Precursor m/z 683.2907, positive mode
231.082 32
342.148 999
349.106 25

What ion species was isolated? [2M+H]+
Based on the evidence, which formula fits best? C15H23N3O4S
Annotate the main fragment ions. 342.148 C15H24N3O4S+
Which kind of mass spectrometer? Bruker timsTOF Pro 2
Which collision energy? 20 eV
Collision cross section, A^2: 247.2
